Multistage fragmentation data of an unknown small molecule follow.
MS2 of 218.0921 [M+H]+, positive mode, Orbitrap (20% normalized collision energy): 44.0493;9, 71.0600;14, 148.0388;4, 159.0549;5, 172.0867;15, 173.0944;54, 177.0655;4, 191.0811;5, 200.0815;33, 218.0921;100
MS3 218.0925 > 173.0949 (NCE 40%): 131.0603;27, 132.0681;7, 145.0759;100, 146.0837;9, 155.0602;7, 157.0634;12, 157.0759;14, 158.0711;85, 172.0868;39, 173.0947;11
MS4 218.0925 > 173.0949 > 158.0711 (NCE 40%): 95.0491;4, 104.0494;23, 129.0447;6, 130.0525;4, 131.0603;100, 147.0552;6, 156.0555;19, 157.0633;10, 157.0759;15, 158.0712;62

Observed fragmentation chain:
C11H12N3O2+ -(CHO2)-> C10H11N3+ -(CH3)-> C9H8N3+
- Which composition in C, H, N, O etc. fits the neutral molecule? C11H11N3O2
- Proposed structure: c1ccc(Nc2cnn(C)c2)cc1C(=O)O
